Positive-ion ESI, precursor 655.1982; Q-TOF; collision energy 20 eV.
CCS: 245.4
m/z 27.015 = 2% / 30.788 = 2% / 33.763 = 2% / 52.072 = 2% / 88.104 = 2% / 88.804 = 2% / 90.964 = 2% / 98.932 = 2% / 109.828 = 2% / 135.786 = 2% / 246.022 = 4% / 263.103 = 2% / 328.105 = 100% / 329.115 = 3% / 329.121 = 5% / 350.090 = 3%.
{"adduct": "[2M+H]+", "neutral_mass": "327.0963", "formula": "C15H21NO3S2", "groups": "amide; sulfone; thiophene", "name": "N-cyclohexyl-N-(1,1-dioxo-1lambda6-thiolan-3-yl)thiophene-3-carboxamide", "smiles": "O=C(c1ccsc1)N(C1CCCCC1)C1CCS(=O)(=O)C1"}
